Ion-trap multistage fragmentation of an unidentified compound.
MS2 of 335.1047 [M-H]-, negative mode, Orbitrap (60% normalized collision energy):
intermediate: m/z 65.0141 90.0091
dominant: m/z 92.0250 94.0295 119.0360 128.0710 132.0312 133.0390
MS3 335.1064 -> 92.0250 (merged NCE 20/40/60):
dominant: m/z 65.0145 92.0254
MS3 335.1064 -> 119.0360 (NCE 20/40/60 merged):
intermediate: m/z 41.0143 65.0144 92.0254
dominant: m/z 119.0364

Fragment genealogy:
C17H12FN6O- -(C12H9FN2O)-> C5H3N4-
1. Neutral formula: C17H13FN6O
2. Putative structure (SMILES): Fc1cc(CNc2ncnc3[nH]ncc23)ccc1Oc1cccnc1
